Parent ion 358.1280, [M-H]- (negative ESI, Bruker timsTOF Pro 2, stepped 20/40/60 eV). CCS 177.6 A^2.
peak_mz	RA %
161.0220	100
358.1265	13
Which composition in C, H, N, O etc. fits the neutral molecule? C17H20F3NO4
Precursor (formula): C17H19F3NO4-
Which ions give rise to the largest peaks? 161.0220 C7H4F3O-
Groups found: ester, amide, methoxy, benzene ring, trifluoromethyl
What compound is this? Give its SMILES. COC(=O)C1(NC(=O)COc2ccccc2C(F)(F)F)CCCCC1
